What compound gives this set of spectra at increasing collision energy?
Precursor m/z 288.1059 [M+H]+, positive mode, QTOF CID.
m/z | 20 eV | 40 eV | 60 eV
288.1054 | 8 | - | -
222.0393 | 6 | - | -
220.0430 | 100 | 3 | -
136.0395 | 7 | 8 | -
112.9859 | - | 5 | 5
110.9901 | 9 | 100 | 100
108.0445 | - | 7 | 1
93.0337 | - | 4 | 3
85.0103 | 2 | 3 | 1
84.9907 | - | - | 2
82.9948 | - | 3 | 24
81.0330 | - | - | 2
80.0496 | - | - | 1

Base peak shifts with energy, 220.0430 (C11H10NO2S+) first, then 110.9901 (C5H3OS+) at the top of the ramp.
Q: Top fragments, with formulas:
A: 220.0430 C11H10NO2S+; 110.9901 C5H3OS+; 82.9948 C4H3S+
Q: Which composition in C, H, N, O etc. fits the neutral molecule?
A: C16H17NO2S
Q: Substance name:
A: N-[3-(cyclopentyloxy)phenyl]thiophene-3-carboxamide
Q: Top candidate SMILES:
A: C1CCC(Oc2cccc(NC(=O)c3ccsc3)c2)C1
